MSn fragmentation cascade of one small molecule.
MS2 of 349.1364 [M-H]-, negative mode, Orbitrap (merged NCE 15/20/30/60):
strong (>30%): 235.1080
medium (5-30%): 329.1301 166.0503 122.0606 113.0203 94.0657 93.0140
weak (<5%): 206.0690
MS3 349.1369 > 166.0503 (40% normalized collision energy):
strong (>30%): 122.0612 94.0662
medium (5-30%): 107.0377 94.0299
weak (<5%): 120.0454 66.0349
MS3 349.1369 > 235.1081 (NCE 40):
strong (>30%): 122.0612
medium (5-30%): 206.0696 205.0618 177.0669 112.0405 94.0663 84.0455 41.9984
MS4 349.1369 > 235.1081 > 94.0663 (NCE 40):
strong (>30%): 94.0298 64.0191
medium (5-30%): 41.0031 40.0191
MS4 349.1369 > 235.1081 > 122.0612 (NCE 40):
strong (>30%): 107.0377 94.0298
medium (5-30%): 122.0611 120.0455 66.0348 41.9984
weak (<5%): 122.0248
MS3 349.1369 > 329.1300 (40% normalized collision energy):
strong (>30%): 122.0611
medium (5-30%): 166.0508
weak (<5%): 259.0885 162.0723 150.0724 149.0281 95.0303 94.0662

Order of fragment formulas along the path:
C18H19F2N2O3- -(C6H4F2)-> C12H15N2O3- -(C6H7NO3)-> C6H8N-
C18H19F2N2O3- -(C6H4F2)-> C12H15N2O3- -(C5H7NO2)-> C7H8NO-
C18H19F2N2O3- -(FH)-> C18H18FN2O3-
Give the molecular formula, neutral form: C18H20F2N2O3. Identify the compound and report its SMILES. CCc1cc(C(=O)NC(CC)C(O)c2c(F)cccc2F)cc(=O)[nH]1.
